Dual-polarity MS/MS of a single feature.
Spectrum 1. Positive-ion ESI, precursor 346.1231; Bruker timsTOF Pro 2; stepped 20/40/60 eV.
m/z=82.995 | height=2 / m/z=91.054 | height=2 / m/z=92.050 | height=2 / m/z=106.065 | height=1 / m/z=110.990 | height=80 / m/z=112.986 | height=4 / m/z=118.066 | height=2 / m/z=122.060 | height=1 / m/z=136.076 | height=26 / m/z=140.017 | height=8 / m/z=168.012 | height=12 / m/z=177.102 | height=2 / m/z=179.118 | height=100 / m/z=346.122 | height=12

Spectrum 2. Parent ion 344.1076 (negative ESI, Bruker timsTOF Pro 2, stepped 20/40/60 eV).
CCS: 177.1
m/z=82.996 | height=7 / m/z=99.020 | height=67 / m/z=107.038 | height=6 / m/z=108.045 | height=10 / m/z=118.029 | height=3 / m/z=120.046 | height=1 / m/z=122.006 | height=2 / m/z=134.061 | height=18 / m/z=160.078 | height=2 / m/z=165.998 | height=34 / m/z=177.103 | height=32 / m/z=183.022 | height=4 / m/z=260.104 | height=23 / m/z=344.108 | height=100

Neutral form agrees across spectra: 345.1158 from 346.1231 as [M+H]+, 345.1149 from 344.1076 as [M-H]-.
Q: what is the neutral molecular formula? C17H19N3O3S. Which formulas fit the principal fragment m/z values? from the [M+H]+ precursor, 179.118 C10H15N2O+; 168.012 C7H6NO2S+; 140.017 C6H6NOS+; 136.076 C8H10NO+; 110.990 C5H3OS+. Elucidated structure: O=C(NCC(=O)N1CCN(c2ccccc2O)CC1)c1cccs1.
